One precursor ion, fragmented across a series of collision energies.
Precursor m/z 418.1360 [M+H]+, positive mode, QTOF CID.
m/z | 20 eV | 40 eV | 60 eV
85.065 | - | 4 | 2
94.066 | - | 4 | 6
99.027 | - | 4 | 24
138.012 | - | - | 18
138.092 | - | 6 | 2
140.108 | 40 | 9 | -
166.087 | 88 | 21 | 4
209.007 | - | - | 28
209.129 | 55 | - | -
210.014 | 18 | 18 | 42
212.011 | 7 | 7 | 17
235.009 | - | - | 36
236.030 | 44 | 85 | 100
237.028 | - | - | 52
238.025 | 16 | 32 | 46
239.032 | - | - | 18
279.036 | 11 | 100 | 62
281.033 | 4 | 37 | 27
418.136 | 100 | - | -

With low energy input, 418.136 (C21H25ClN3O2S+) is the prominent product ion; with high energy input, 236.030 (C12H11ClNS+) is.
{"fragments": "279.036 C13H12ClN2OS+, 236.030 C12H11ClNS+, 235.009 C11H8ClN2S+, 210.014 C10H9ClNS+, 209.129 C11H17N2O2+, 166.087 C9H12NO2+, 140.108 C8H14NO+", "formula": "C21H24ClN3O2S", "smiles": "C#CCN(CC1CCCO1)C(=O)NC(C)c1sc(-c2ccc(Cl)cc2)nc1C"}
